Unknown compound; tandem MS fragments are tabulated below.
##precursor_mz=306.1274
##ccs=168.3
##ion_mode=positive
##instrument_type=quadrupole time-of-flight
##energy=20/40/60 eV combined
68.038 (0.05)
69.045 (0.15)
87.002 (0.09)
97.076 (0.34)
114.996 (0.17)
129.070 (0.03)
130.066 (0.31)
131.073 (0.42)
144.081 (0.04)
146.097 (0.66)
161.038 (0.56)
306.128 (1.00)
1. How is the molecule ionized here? [M+H]+
2. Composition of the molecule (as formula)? C15H19N3O2S
3. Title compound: 1-[(1-ethyl-1H-imidazol-5-yl)sulfonyl]-7-methyl-1,2,3,4-tetrahydroquinoline
4. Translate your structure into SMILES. c1cc(C)cc2c1CCCN2S(=O)(=O)c1cncn1CC
